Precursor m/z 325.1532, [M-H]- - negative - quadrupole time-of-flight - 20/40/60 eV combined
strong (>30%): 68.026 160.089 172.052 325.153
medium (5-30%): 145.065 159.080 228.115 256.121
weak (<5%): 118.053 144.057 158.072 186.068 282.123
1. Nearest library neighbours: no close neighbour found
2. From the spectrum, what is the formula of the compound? C15H18N8O
3. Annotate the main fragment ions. 256.121 C13H14N5O-; 228.115 C13H14N3O-; 159.080 C11H11O-; 158.072 C9H8N3-; 145.065 C10H9O-; 68.026 C2H2N3-
4. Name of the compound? N-[4-methyl-3-(5-methyl-1H-1,2,3,4-tetrazol-1-yl)phenyl]-4-(1H-1,2,4-triazol-1-yl)butanamide
5. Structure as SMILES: Cc1ccc(NC(=O)CCCn2cncn2)cc1-n1nnnc1C
